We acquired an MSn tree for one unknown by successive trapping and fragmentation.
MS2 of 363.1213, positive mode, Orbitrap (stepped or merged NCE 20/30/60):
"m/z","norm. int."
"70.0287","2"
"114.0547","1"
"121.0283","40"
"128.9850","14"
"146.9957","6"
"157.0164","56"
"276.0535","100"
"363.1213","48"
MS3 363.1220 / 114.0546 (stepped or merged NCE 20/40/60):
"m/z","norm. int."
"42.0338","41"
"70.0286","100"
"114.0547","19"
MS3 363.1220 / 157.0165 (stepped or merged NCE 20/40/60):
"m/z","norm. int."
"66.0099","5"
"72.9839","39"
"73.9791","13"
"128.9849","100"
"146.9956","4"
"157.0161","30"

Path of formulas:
C17H20ClN4O3+, minus C12H12ClN3O gives C5H8NO2+
C17H20ClN4O3+, minus C11H14N2O2 gives C6H6ClN2O+
Q: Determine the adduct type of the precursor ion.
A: [M+H]+
Q: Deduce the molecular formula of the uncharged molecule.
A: C17H19ClN4O3
Q: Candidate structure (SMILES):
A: CCn1ncc(Cl)c1C(=O)Nc1ccc(C(=O)N2CCOCC2)cc1
